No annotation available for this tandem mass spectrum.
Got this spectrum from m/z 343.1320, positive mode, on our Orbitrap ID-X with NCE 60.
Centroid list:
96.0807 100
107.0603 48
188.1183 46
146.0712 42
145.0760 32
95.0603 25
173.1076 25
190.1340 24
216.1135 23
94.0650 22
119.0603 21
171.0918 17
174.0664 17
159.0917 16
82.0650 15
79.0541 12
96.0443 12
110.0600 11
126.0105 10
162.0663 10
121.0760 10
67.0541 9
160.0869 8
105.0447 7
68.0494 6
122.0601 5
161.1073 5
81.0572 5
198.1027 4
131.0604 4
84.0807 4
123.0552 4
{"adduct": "[M+H]+", "neutral_mass": "342.1247", "precursor_ion": "C18H20ClN4O+", "fragments": "188.1183 C11H14N3+, 107.0603 C6H7N2+, 96.0807 C6H10N+", "formula": "C18H19ClN4O", "rdbe": "11", "groups": "aniline nitrogen, urea, benzene ring, pyridine, pyrrolidine, aryl chloride", "smiles": "O=C(Nc1ccccc1Cl)N1CCC2CN(c3ccccn3)CC21"}
